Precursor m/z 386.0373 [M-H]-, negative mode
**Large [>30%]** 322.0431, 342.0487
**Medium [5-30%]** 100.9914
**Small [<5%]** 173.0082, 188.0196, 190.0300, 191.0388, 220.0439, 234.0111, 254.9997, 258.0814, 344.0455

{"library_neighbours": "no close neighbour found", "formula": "C15H15ClFN3O4S", "smiles": "Cc1cc(C(=O)O)c(F)c(S(=O)(=O)N2CCC(n3cc(Cl)cn3)C2)c1", "instrument": "Bruker timsTOF Pro 2", "collision_energy": "20 eV", "ccs": "181.2"}
